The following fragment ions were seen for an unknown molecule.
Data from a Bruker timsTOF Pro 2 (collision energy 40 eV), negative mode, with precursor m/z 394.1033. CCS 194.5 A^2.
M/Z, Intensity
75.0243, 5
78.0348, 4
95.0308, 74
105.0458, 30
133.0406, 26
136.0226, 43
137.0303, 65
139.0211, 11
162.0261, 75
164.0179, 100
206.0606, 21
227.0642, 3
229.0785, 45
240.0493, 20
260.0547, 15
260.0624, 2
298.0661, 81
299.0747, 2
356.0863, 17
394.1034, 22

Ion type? [M-H]-. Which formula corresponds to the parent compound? C21H18FN3O2S. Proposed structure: O=C(Nc1sc2c(c1C(=O)NCc1cccnc1)CCC2)c1ccccc1F.
